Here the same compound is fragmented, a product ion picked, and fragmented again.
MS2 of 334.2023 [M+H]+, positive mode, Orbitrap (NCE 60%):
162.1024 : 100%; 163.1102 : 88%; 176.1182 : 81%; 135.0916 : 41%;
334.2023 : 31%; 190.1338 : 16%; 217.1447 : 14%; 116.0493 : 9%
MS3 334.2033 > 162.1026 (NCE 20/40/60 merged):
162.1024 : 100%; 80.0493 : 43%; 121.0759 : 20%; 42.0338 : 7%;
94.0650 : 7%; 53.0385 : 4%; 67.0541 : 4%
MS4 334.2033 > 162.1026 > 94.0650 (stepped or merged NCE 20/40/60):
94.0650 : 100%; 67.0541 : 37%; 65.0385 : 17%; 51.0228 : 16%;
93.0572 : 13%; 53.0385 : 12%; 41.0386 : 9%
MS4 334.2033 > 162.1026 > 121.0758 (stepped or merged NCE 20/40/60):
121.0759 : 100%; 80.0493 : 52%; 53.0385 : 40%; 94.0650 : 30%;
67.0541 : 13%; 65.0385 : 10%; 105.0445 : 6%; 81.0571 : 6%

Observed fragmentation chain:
C20H24N5+ -(C11H12N2)-> C9H12N3+ -(C2H3N)-> C7H9N2+
formula: C20H23N5
smiles: Cc1nc2c(c(N3CCN(Cc4ccc(C#N)cc4)CC3)n1)CCC2
